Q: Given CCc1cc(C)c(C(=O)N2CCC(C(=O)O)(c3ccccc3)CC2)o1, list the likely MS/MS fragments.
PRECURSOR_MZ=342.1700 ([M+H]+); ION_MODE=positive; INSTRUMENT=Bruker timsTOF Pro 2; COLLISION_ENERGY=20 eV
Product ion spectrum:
BIG PEAKS: m/z 137.060 [C8H9O2+], 296.165 [C19H22NO2+], 342.171 [C20H24NO4+]
MID-SIZE PEAKS: m/z 160.113 [C11H14N+], 166.087 [C9H12NO2+]
SMALL PEAKS: m/z 188.108 [C12H14NO+], 204.102 [C12H14NO2+], 232.097 [C13H14NO3+]
Ion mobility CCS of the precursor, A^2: 183.5
